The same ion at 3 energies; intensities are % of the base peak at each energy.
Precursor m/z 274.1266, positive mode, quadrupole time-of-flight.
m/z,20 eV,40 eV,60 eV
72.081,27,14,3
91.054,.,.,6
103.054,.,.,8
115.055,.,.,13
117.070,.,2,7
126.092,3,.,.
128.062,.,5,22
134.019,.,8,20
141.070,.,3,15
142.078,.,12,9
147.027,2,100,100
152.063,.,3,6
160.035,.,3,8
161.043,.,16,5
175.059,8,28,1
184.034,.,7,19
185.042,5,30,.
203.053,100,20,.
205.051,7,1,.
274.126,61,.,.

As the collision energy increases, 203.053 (C12H11OS+) gives way to 147.027 (C9H7S+) as the dominant ion.
Anyone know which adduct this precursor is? [M+H-H2O]+
Top-ranked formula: C16H21NO2S
What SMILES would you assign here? CC(C)(O)CNC(=O)CCCc1csc2ccccc12
Structure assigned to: 4-(1-benzothiophen-3-yl)-N-(2-hydroxy-2-methylpropyl)butanamide
